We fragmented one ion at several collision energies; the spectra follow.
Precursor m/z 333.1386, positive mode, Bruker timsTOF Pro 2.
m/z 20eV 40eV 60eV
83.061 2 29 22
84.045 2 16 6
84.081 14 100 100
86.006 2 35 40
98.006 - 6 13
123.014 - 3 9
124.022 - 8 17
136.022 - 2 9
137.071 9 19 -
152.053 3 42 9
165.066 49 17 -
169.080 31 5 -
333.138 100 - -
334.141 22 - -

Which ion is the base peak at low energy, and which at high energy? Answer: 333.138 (C16H21N4O2S+) and 84.081 (C5H10N+), respectively.
In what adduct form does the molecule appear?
[M+H]+
Assigned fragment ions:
169.080 C8H13N2S+; 165.066 C8H9N2O2+; 152.053 C8H10NS+; 137.071 C7H9N2O+; 124.022 C6H6NS+; 98.006 C4H4NS+; 86.006 C3H4NS+; 84.081 C5H10N+
Top-ranked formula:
C16H20N4O2S
Inferred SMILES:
O=C(CCc1nc(C2CC2)no1)N1CCCCC1c1nccs1
